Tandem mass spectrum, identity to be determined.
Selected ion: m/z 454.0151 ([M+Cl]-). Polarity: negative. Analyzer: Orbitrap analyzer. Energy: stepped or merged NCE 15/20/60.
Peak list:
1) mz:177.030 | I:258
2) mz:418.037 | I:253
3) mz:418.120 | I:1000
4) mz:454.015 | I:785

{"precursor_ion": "C16H19Cl3N3O4S-", "formula": "C16H19Cl2N3O4S", "rdbe": "8", "smiles": "CS(=O)(=O)N1CCN(C(=O)CNC(=O)C=Cc2ccc(Cl)c(Cl)c2)CC1"}
